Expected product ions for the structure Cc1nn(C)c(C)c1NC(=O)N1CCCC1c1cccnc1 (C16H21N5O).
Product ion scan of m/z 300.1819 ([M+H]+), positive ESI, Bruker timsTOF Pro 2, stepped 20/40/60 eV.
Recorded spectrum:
80.050   7 "C5H6N+" | 83.061   7 "C4H7N2+" | 130.066   4 "C9H8N+" | 132.081   5 "C9H10N+" | 137.059   4 "C6H7N3O+" | 149.108   28 "C9H13N2+" | 152.083   100 "C7H10N3O+" | 300.182   42 "C16H22N5O+"
CCS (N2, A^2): 174.3
